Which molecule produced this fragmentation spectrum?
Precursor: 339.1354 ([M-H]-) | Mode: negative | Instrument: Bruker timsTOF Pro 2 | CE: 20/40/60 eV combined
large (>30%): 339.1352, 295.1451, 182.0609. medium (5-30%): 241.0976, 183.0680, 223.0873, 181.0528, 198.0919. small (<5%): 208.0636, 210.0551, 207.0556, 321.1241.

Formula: C19H20N2O4
Smiles: COc1cccc(Nc2ccccc2C(=O)N2CCC(C(=O)O)C2)c1
